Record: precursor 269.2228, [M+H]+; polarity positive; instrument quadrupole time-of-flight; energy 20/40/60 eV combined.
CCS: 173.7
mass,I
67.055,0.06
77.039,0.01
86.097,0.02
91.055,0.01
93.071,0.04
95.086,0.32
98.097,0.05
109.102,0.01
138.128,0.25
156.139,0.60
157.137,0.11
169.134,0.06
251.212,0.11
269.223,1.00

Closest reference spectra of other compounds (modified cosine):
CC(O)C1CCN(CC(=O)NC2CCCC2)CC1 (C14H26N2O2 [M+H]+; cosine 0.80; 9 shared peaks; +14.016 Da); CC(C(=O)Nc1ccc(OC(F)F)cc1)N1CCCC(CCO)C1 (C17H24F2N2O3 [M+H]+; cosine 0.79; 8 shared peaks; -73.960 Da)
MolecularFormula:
C15H28N2O2
What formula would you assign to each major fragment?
156.139 C9H18NO+; 138.128 C9H16N+; 95.086 C7H11+
Ring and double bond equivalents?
3
Identify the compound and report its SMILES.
C1CCCC(CNC(C)C(=O)NC2CCCC2)C1O
State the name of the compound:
N-cyclopentyl-2-{[(2-hydroxycyclohexyl)methyl]amino}propanamide
